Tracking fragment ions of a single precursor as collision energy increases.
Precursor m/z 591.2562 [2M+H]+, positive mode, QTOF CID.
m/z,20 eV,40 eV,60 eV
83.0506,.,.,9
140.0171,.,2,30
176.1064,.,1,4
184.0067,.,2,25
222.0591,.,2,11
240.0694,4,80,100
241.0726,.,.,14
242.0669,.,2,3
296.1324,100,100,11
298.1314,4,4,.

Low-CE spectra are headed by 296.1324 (C15H22NO3S+); high-CE spectra are headed by 240.0694 (C11H14NO3S+).
{"fragments": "296.1324 C15H22NO3S+; 240.0694 C11H14NO3S+; 222.0591 C11H12NO2S+; 184.0067 C7H6NO3S+; 140.0171 C6H6NOS+", "formula": "C15H21NO3S", "smiles": "CC1CC1C(=O)Nc1ccc(S(=O)(=O)C(C)(C)C)cc1"}
